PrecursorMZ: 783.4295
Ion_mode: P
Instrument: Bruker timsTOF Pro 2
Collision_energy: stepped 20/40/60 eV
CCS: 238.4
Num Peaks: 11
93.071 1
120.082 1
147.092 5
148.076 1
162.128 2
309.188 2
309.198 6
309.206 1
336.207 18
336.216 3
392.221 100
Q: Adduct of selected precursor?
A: [2M+H]+
Q: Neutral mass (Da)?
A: 391.2121
Q: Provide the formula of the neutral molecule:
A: C21H25N7O
Q: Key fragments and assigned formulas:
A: 392.221 C21H26N7O+; 147.092 C9H11N2+
Q: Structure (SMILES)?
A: O=C(C1CCN(c2ccc3nnnn3n2)CC1)N1CCCCCc2ccccc21
